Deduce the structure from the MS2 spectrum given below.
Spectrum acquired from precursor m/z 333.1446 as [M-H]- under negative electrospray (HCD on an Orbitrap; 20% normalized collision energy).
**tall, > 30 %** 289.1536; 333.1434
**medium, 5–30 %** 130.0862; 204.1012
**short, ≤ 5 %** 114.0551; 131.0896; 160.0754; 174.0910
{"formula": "C17H22N2O5", "smiles": "CCC(NC(=O)c1ccc(CNC(=O)C2CCCO2)cc1)C(=O)O"}
